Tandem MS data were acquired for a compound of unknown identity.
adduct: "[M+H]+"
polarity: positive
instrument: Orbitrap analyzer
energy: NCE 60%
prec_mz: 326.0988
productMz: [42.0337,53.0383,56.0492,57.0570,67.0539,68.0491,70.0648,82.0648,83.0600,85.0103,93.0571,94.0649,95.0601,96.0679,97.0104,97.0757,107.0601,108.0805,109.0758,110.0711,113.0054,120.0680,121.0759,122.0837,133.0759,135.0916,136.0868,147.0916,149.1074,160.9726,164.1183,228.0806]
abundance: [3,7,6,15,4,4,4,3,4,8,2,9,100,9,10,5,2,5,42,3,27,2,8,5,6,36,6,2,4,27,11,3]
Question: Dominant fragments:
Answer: 164.1183 C9H14N3+; 160.9726 C5H5O2S2+; 135.0916 C8H11N2+; 109.0758 C6H9N2+; 97.0104 C5H5S+; 95.0601 C5H7N2+; 94.0649 C6H8N+; 57.0570 C3H7N+
Question: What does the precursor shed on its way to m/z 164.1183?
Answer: C5H6O2S2
Question: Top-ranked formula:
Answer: C14H19N3O2S2
Question: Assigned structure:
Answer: Cn1ccc(C2CCCN(S(=O)(=O)c3ccc(C)s3)C2)n1
